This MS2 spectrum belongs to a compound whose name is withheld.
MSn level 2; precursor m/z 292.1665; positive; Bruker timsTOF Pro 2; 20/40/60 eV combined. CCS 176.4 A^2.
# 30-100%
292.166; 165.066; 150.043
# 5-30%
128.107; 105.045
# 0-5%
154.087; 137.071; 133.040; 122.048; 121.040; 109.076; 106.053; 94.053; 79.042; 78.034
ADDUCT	[M+H]+
FORMULA	C15H21N3O3
SMILES	COc1ncc(C)cc1NC(=O)N1CCC2(CCOC2)C1
